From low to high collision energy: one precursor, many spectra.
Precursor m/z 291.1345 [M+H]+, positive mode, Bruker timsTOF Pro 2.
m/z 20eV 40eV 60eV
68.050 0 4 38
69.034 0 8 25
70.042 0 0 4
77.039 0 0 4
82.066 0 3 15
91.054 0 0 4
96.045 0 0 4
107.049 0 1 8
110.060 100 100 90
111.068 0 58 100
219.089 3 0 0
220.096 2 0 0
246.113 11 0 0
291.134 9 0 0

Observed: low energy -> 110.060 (C6H8NO+) base peak; high energy -> 111.068 (C6H9NO+) base peak.
{"fragments": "246.113 C14H16NO3+, 111.068 C6H9NO+, 110.060 C6H8NO+, 82.066 C5H8N+, 68.050 C4H6N+", "formula": "C15H18N2O4", "name": "2-{4-[(4,5-dimethyl-1,3-oxazol-2-yl)methoxy]phenoxy}propanamide", "smiles": "Cc1nc(COc2ccc(OC(C)C(N)=O)cc2)oc1C"}
